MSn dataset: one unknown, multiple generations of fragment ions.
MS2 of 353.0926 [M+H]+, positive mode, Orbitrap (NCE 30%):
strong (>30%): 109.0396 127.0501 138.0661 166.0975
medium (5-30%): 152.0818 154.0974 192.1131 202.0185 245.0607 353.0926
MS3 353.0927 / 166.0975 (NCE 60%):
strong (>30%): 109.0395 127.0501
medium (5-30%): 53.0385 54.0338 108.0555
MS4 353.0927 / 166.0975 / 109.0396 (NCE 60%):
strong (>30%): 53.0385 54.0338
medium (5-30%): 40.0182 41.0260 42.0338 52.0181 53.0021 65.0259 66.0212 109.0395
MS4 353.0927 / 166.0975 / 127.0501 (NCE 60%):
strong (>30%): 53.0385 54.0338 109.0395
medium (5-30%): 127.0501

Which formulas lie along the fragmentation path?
C16H19Cl2N4O+, minus C8H7Cl2N gives C8H12N3O+, minus C3H7N gives C5H5N2O+
Formula	C16H18Cl2N4O
Smiles	Cc1cc(C(=O)N2CCCN(c3ccc(Cl)c(Cl)c3)CC2)n[nH]1
